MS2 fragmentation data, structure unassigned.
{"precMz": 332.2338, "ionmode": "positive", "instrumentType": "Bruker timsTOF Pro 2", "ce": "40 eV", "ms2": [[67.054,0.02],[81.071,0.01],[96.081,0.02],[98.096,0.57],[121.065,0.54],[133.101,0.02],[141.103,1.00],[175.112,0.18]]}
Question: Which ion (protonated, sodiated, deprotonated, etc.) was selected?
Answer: [M+H]+
Question: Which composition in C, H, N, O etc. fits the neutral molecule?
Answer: C19H29N3O2
Question: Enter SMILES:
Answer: COc1ccc(C2(CNC(=O)NCC3CCNCC3)CCC2)cc1
